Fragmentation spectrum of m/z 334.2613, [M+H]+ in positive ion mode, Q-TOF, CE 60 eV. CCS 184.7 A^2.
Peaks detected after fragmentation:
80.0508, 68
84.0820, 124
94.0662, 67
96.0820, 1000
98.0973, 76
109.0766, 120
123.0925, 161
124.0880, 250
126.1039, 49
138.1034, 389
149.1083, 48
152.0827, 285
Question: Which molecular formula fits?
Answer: C18H31N5O
Question: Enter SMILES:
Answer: Cc1nn(C)c(C)c1NC(=O)CN1CCCC1CN1CCCCC1
